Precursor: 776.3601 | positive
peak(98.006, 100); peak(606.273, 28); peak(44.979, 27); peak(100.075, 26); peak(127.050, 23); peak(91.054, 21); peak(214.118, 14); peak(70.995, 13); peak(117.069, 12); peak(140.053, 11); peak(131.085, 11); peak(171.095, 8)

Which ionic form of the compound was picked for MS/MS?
[M+H]+
exact_mass_neutral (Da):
775.3550
Assigned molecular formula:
C40H53N7O5S2
Annotated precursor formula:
C40H54N7O5S2+
Contained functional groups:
amide, tertiary amine, urea, carbamate, benzene ring, morpholine, thiazole
Which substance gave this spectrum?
Cobicistat
Molecular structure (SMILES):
CC(C)c1nc(CN(C)C(=O)NC(CCN2CCOCC2)C(=O)NC(CCC(Cc2ccccc2)NC(=O)OCc2cncs2)Cc2ccccc2)cs1
MS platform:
Orbitrap ID-X, MSn scans merged into one pseudo-MS2
CE:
merged NCE 20/30/40/60
